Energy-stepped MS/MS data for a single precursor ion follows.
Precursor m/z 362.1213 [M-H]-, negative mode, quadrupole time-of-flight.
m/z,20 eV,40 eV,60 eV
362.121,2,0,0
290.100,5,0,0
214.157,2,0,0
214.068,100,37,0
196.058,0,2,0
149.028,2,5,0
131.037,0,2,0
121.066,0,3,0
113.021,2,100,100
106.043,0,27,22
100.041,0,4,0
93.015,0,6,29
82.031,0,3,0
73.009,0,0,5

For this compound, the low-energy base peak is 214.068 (C10H10F2NO2-) and the high-energy base peak is 113.021 (C6H3F2-).
Molecular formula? C19H19F2NO4
Structure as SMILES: c1ccc(OC)c(CC(=O)N(CCC(=O)O)Cc2cccc(F)c2F)c1
